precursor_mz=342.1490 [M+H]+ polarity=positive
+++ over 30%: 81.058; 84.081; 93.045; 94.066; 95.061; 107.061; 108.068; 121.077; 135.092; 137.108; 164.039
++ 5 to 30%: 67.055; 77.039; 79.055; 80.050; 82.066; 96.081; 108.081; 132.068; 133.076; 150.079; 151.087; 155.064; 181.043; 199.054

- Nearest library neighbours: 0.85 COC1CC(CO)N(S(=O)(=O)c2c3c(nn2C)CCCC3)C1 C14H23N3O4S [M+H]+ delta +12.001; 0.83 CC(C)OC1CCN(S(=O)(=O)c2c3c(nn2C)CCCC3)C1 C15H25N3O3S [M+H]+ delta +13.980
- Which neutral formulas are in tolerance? C15H20F5NO2 (+0.9 ppm), C15H23N3O4S (+2.3 ppm), C13H25F2N3OS2 (+3.0 ppm), C14H26Cl2FN3O (-5.8 ppm), C21H18F3N (+7.6 ppm); 54 CHNOPSFCl formulas within 10 ppm
- Composition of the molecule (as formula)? C15H23N3O4S
- Do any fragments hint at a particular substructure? 84.081 = tetrahydropyridinium (piperidine type)
- What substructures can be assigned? carboxylic acid, sulfonamide, piperidine, pyrazole
- Tentative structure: Cn1nc2c(c1S(=O)(=O)N1CCCCC1CC(=O)O)CCCC2
- Which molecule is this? 2-{1-[(2-methyl-4,5,6,7-tetrahydro-2H-indazol-3-yl)sulfonyl]piperidin-2-yl}acetic acid
- MS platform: Bruker timsTOF Pro 2
- Energy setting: 60 eV
- Collision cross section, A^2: 172.1
